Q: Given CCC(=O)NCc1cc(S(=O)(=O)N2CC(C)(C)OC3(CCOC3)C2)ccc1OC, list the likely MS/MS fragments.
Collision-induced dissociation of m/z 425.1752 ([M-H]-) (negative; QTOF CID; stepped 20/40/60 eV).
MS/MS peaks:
#Product m/z	Abundance	label
130.0317	7	C5H8NOS-
160.0765	7	C10H10NO-
179.0379	6
192.1014	5	C11H14NO2-
193.9921	23	C8H4NO3S-
224.0374	15	C10H10NO3S-
234.0797	6	C9H16NO4S-
256.0627	7
310.1145	9
364.1105	37	C17H20N2O5S-
393.1480	14	C19H25N2O5S-
425.1750	100	C20H29N2O6S-
CCS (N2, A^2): 194.7
